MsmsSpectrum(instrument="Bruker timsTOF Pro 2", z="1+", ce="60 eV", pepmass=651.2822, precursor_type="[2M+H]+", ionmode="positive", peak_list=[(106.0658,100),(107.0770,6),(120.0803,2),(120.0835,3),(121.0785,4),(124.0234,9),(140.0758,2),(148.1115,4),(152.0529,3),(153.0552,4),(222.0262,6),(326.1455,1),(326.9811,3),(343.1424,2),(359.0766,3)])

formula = C17H19N5S
smiles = Cc1ccc(-n2nnnc2SCCCc2ccncc2)cc1C
name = 4-(3-{[1-(3,4-dimethylphenyl)-1H-1,2,3,4-tetrazol-5-yl]sulfanyl}propyl)pyridine
